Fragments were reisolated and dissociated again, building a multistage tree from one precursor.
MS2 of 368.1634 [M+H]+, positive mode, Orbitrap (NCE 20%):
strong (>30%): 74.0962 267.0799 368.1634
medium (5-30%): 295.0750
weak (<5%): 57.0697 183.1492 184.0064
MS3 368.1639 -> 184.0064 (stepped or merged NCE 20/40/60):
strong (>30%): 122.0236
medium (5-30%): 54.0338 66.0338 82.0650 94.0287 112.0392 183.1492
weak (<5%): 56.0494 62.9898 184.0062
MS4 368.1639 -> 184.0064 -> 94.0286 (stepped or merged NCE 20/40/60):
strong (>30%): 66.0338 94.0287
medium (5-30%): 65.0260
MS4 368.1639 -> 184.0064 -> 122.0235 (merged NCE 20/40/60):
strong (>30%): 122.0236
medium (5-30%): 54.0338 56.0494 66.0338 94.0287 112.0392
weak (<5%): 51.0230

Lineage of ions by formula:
C17H26N3O4S+ -(C10H20N2O)-> C7H6NO3S+ -(CH2OS)-> C6H4NO2+
Formula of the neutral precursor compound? C17H25N3O4S. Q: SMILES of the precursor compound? CC(C)CNC(=O)C1CCN(C(=O)c2ccc(S(C)(=O)=O)nc2)CC1.
